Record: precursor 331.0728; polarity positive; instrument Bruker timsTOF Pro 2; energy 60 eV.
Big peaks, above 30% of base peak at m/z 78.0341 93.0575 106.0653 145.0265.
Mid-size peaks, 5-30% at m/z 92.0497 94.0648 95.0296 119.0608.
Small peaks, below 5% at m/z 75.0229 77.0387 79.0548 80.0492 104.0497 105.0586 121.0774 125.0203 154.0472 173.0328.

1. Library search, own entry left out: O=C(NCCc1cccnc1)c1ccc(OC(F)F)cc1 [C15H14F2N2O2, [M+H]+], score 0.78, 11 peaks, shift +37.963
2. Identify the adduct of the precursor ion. [M+H]+
3. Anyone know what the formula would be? C14H13F3N2O2S
4. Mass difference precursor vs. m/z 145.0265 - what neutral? C7H10N2O2S
5. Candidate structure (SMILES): N(CCc1ccccn1)S(=O)(=O)c1ccc(C(F)(F)F)cc1
